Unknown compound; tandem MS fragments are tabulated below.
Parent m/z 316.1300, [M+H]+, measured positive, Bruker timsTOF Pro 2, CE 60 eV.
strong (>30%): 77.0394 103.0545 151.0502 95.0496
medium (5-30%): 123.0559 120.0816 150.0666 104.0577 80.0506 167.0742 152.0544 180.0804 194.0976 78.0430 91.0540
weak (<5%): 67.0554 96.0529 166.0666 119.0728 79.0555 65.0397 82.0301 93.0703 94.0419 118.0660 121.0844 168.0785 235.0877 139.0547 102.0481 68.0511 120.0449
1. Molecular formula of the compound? C16H17N3O4
2. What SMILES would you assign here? Cc1n[nH]c(=O)c(C(=O)NC(Cc2ccccc2)C(=O)O)c1C
3. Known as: 2-[(5,6-dimethyl-3-oxo-2,3-dihydropyridazin-4-yl)formamido]-3-phenylpropanoic acid
